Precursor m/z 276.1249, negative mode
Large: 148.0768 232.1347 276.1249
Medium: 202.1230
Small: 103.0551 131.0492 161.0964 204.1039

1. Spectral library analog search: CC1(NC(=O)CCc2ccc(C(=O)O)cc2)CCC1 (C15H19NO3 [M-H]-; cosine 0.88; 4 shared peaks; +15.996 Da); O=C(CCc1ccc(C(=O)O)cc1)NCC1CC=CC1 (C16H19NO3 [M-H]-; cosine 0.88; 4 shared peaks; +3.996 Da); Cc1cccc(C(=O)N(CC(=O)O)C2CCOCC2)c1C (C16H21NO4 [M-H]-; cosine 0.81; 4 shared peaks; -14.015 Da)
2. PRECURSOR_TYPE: [M-H]-
3. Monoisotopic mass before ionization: 277.1314
4. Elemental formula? C15H19NO4
5. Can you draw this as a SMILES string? CC1(NC(=O)CCc2ccc(C(=O)O)cc2)CCOC1
6. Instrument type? Bruker timsTOF Pro 2
7. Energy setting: 20/40/60 eV combined
8. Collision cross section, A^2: 170.1
